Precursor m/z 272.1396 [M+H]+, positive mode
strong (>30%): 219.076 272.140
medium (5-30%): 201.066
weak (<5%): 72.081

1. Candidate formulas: C7H19ClFN7O (-0.1 ppm), C15H17N3O2 (+0.9 ppm), C10H20F3N3S (-2.5 ppm), C12H21ClF3N (+3.2 ppm), C10H18ClN7 (+4.1 ppm); 9 CHNOPSFCl formulas within 5 ppm
2. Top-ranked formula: C15H17N3O2
3. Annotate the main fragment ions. 201.066 C11H9N2O2+, 72.081 C4H10N+
4. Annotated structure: COc1ccccc1-c1cc(C(=O)N2CC(C)C2)[nH]n1
5. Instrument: Orbitrap ID-X
6. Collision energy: 20% (normalized)
